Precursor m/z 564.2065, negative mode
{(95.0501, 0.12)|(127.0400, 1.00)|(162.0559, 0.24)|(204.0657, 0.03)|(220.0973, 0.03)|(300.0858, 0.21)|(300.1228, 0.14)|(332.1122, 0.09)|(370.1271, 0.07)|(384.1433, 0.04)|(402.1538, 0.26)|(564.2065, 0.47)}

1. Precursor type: [M-H]-
2. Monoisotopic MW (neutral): 565.2159
3. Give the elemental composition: C27H35NO12
4. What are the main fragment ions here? 402.1538 C21H24NO7-; 162.0559 C9H8NO2-; 127.0400 C6H7O3-
5. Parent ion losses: C6H10O5 (an anhydrohexose) to 402.1538
6. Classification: Lipids and lipid-like molecules > Prenol lipids > Terpene glycosides
7. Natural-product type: Alkaloids / Tyrosine alkaloids / Terpenoid tetrahydroisoquinoline alkaloids
8. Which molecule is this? Ipecoside
9. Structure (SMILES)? C=CC1C(OC2OC(CO)C(O)C(O)C2O)OC=C(C(=O)OC)C1CC1c2cc(O)c(O)cc2CCN1C(C)=O
10. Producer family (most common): Rubiaceae
11. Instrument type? Orbitrap ID-X
12. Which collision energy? 20% (normalized)
